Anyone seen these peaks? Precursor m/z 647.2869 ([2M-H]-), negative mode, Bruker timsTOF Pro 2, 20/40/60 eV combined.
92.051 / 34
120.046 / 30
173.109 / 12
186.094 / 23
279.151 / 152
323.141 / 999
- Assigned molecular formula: C19H20N2O3
- Write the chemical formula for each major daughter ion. 323.141 C19H19N2O3-; 279.151 C18H19N2O-; 120.046 C7H6NO-; 92.051 C6H6N-
- Rings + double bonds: 11
- Functional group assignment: carboxylic acid; amide; aniline nitrogen; benzene ring; piperidine
- Proposed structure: O=C(O)c1cccc(C(=O)N2CCCC(Nc3ccccc3)C2)c1
